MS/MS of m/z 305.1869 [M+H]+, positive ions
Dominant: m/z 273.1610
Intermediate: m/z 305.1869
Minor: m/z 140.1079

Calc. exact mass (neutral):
304.1787
Which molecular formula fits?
C17H24N2O3
Output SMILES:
COC(CN1CCC(c2nc3cccc(C)c3o2)CC1)OC
Instrument:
Bruker timsTOF Pro 2
Energy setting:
20 eV
Collision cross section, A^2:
172.1
